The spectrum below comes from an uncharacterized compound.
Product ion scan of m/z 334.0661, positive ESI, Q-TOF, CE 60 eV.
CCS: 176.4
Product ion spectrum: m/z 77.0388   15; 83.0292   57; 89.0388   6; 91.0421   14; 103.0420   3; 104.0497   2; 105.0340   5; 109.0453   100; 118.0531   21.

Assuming [M+H]+, subtracting the adduct gives 334.0661 - 1.0073 = 333.0588 Da for the neutral.
Mass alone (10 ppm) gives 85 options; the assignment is C15H12FN3O3S, error +1.5 ppm, RDBE 11.
Given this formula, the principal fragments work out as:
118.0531 C7H6N2+, loss of C8H7FNO3S
109.0453 C7H6F+, loss of C8H7N3O3S; fluorobenzyl
89.0388 C7H5+, loss of C8H8FN3O3S
77.0388 C6H5+, loss of C9H8FN3O3S; phenyl
Substructures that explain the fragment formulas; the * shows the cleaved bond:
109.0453 *c1cc(C)cc(F)c1
89.0388 *c1cc(*)cc(C)c1
77.0388 *c1ccccc1
The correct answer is 3-fluoro-5-methyl-N-(5-phenyl-1,3,4-oxadiazol-2-yl)benzene-1-sulfonamide, C15H12FN3O3S, SMILES Cc1cc(F)cc(S(=O)(=O)Nc2nnc(-c3ccccc3)o2)c1.
